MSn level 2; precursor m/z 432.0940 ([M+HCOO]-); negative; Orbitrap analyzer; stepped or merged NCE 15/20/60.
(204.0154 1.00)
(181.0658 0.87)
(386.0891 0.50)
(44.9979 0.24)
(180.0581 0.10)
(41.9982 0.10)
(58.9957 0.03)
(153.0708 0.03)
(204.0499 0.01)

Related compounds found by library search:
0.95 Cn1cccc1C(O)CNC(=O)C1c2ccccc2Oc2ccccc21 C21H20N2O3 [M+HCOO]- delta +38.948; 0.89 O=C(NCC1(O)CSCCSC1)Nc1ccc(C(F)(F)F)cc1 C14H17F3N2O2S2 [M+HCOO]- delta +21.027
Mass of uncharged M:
387.0963
Molecular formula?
C20H21NO3S2
Which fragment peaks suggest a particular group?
41.9982 = cyanate
Functional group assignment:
amide, alcohol, thioether, benzene ring
2D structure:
c1ccc2c(c1)Oc1ccccc1C2C(=O)NCC1(O)CSCCSC1
